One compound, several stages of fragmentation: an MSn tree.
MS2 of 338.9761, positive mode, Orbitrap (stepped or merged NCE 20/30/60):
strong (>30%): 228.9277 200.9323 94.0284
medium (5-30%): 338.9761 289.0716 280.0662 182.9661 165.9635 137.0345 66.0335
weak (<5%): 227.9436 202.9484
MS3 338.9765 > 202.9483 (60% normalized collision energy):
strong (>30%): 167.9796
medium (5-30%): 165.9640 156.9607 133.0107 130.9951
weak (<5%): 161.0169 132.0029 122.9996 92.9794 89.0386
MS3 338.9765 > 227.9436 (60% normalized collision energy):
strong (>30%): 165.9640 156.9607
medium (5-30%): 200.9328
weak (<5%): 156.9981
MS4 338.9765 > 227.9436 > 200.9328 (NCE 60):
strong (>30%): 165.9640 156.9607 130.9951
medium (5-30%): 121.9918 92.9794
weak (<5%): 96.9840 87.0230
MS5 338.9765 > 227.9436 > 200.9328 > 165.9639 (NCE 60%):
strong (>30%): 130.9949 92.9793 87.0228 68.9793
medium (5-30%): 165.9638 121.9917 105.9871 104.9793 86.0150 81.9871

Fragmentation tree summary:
C14H9Cl2N2O2S+ -(C6H4N2O2)-> C8H5Cl2S+
C14H9Cl2N2O2S+ -(C5H5NO2)-> C9H4Cl2NS+ -(CHN)-> C8H3Cl2S+ -(Cl)-> C8H3ClS+
1. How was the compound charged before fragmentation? [M+H]+
2. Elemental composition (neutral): C14H8Cl2N2O2S
3. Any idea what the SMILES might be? c12cccc(Cl)c1c(Cl)c(C(=O)NN=Cc1ccoc1)s2
